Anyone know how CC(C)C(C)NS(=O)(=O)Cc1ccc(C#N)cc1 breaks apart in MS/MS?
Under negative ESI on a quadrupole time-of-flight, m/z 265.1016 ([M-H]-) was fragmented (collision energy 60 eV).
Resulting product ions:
peak_mz: 63.9617 64.9697 102.0353 105.9965 114.0347 116.0509
Abundance: 69.4 65.3 6.6 22.5 4.2 100.0
